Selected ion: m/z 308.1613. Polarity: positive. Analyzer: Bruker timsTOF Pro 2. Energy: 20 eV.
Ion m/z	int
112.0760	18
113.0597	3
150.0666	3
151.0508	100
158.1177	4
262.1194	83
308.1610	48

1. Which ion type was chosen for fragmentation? [M+H]+
2. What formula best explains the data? C15H21N3O4
3. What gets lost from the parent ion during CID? C2H6O (ethanol) to 262.1194
4. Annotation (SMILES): CCOC(=O)C1CCCN(C(=O)c2c(C)c(C)n[nH]c2=O)C1
